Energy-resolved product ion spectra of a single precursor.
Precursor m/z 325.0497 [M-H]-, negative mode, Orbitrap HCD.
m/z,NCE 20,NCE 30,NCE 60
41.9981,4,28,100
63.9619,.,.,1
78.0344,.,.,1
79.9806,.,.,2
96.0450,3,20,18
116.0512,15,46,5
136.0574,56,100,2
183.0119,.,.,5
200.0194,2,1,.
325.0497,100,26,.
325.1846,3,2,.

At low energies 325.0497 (C11H15F2N2O3S2-) dominates the spectrum; 41.9981 (CNO-) does so at high energies.
1. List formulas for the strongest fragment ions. 136.0574 C5H8F2NO-, 116.0512 C5H7FNO-, 96.0450 C5H6NO-, 41.9981 CNO-
2. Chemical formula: C11H16F2N2O3S2
3. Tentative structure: CC(C(=O)NS(=O)(=O)CCc1scnc1C)C(C)(F)F
